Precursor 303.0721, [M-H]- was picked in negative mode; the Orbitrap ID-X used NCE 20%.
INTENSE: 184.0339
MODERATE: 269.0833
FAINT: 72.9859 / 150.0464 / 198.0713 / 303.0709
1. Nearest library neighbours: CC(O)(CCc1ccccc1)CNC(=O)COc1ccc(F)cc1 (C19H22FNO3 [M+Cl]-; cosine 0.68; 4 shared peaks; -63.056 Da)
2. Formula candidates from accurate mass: C14H13FN4OS (-0.1 ppm), C9H13F5N4S (+4.2 ppm), C11H19F3O2S2 (+5.0 ppm); 31 CHNOPSFCl formulas within 5 ppm
3. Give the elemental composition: C14H13FN4OS
4. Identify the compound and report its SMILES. O=C(NNC(=S)Nc1ccc(F)cc1)Nc1ccccc1
